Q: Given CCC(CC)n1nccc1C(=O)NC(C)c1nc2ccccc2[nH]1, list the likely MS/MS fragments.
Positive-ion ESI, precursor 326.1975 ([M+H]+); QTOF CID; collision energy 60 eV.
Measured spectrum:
145.0766 100 = C9H9N2+, 95.0248 65 = C4H3N2O+, 92.0505 50 = C6H6N+, 119.0614 16 = C7H7N2+
118.0659 2 = C8H8N+
Collision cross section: 184.0
